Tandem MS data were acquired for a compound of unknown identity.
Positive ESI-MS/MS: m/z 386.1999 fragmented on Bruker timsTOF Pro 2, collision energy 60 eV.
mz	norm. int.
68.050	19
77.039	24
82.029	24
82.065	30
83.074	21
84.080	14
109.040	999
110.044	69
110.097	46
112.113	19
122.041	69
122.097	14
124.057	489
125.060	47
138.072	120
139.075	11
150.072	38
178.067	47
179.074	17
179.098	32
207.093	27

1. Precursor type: [M+H]+
2. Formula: C20H24FN5O2
3. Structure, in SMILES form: c1cccc(F)c1N1CCC(N2CCC(NC(=O)c3cnn(C)c3)CC2)C1=O
